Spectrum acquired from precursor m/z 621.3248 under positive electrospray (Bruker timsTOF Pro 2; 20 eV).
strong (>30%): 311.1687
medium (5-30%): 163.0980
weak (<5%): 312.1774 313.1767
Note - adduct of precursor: [2M+H]+
Candidate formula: C18H19FN4
How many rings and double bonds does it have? 11
Putative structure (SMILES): Fc1ccc2c(c1)CCCC2NCCc1nnc2ccccn12
What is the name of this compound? 6-fluoro-N-(2-{[1,2,4]triazolo[4,3-a]pyridin-3-yl}ethyl)-1,2,3,4-tetrahydronaphthalen-1-amine
